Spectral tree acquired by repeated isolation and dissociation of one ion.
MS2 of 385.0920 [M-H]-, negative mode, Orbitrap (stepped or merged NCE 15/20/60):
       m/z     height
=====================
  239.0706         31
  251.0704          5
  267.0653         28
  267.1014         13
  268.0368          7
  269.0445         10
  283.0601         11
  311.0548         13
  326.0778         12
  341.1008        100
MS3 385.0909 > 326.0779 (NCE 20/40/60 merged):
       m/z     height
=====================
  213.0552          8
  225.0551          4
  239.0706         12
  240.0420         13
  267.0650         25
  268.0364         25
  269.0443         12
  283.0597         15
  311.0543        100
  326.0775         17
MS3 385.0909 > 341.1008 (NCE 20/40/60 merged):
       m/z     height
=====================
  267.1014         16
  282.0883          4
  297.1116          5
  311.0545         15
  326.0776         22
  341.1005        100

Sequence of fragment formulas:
C20H17O8- -(C2H3O2)-> C18H14O6-
C20H17O8- -(CO2)-> C19H17O6-
{"formula": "C20H18O8", "smiles": "c1(O)ccc(-c2c(O)cc(C3=CC(=O)CC(OC)C(=O)O3)c(OC)c2O)cc1", "name": "7-[3,5-dihydroxy-4-(4-hydroxyphenyl)-2-methoxyphenyl]-3-methoxy-3,4-dihydrooxepine-2,5-dione"}
